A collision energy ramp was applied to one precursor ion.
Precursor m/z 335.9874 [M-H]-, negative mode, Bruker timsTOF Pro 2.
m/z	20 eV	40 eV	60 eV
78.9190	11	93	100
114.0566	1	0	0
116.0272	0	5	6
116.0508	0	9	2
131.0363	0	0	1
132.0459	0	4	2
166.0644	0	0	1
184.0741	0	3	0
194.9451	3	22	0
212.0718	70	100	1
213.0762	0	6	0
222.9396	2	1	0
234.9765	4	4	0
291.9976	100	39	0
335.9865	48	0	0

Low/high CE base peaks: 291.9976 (C13H11BrNO2-) / 78.9190 (Br-).
1. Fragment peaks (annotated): 291.9976 C13H11BrNO2-; 212.0718 C13H10NO2-; 194.9451 C8H4BrO-; 78.9190 Br-
2. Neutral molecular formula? C14H12BrNO4
3. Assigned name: (2R)-1-(7-bromo-1-benzofuran-2-carbonyl)pyrrolidine-2-carboxylic acid
4. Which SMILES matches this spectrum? O=C(O)C1CCCN1C(=O)c1cc2cccc(Br)c2o1
